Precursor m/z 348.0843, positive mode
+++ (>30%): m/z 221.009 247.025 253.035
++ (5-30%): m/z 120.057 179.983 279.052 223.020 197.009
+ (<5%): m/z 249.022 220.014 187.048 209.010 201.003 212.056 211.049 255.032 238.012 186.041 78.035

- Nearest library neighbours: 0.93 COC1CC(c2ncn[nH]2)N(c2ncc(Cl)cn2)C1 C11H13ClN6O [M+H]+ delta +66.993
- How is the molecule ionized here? [M+H]+
- Empirical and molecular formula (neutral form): C13H13ClF3N5O
- Known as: 3-chloro-2-[(2S,4R)-4-methoxy-2-(1H-1,2,4-triazol-5-yl)pyrrolidin-1-yl]-5-(trifluoromethyl)pyridine
- Connectivity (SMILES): COC1CC(c2ncn[nH]2)N(c2ncc(C(F)(F)F)cc2Cl)C1
- Instrument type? Bruker timsTOF Pro 2
- Energy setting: 40 eV
- CCS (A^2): 171.0
